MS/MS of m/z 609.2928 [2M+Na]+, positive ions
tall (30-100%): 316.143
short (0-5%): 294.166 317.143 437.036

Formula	C18H19N3O
Fragments	316.143 C18H19N3NaO+
Instrument	Bruker timsTOF Pro 2
Collision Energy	20 eV
Ccs	237.6
